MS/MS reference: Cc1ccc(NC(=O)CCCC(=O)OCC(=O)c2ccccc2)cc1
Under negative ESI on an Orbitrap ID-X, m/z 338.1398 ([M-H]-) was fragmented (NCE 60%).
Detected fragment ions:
strong (>30%): 69.0339 [C4H5O-] 135.0444 [C8H7O2-] 160.0758 [C10H10NO-]
medium (5-30%): 41.0028 [C2HO-] 106.0656 [C7H8N-] 121.0286 141.0703
